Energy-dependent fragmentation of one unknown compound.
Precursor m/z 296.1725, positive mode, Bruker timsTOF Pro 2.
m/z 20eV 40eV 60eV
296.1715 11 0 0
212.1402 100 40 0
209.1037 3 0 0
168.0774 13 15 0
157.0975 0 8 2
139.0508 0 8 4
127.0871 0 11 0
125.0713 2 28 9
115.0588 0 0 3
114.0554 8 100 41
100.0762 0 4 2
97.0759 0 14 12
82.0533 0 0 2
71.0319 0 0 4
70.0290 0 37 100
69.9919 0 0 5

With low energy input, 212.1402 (C10H18N3O2+) is the prominent product ion; with high energy input, 70.0290 (C3H4NO+) is.
ADDUCT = [M+H]+
FRAGMENTS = 212.1402 C10H18N3O2+, 168.0774 C7H10N3O2+, 127.0871 C6H11N2O+, 125.0713 C6H9N2O+, 114.0554 C5H8NO2+, 97.0759 C5H9N2+, 70.0290 C3H4NO+
FORMULA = C13H21N5O3
SMILES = Cc1noc(CN2CCN(C(=O)N3CCOCC3)CC2)n1
NAME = 4-{4-[(3-methyl-1,2,4-oxadiazol-5-yl)methyl]piperazine-1-carbonyl}morpholine
